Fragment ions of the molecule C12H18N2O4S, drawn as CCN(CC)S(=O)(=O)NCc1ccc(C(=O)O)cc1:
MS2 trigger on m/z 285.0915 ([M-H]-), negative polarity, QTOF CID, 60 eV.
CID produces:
151.0550	8	C4H11N2O2S-
123.0228	24	C2H7N2O2S-
94.9914	9
79.9804	6	H2NO2S-
78.9725	100	HNO2S-
77.9646	5	NO2S-
63.9611	3	O2S-
Ion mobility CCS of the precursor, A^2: 191.3
